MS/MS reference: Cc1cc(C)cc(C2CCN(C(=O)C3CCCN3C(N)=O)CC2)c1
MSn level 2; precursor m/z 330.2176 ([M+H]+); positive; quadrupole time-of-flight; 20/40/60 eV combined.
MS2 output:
high (over 30%): [190.160 [C13H20N+],287.212 [C18H27N2O+],313.192 [C19H25N2O2+]]
mid (5 to 30%): [70.066 [C4H8N+],84.082 [C5H10N+],113.071 [C5H9N2O+],119.086 [C9H11+],145.101 [C11H13+],173.133 [C13H17+],216.139 [C14H18NO+]]
Ion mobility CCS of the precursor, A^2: 190.1
